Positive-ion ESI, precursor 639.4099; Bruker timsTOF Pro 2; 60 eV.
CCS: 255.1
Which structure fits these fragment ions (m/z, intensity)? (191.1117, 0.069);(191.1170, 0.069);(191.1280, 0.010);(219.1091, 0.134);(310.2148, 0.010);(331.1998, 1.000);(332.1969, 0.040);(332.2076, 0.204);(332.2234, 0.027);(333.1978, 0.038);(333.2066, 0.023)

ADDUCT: [2M+Na]+
NEUTRAL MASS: 308.2100
FORMULA: C17H28N2O3
RDBE: 5
GROUPS: amide; lactam; alcohol; piperidine
SMILES: O=C(C(O)C1CCCCC1)N1CCC(N2CCCC2=O)CC1
